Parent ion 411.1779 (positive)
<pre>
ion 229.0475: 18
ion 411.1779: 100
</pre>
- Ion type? [M+Na]+
- Possible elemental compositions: C22H28O6 (+0.2 ppm), C15H28N6O4S (-1.5 ppm), C16H34Cl2N2O4 (-2.3 ppm), C11H21F5N10 (+4.1 ppm); 44 CHNOPSFCl formulas within 5 ppm
- Suggest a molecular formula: C22H28O6
- Which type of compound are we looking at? Prenol lipids / Terpene lactones
- Enter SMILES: COc1c(C)c2c(c(O)c1CC=C(C)CCC=C(C)CCC(=O)O)C(=O)OC2
- Chemical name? Mycophenolic acid IV
- Which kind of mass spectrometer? Orbitrap ID-X
- Energy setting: NCE 20/45/60 merged
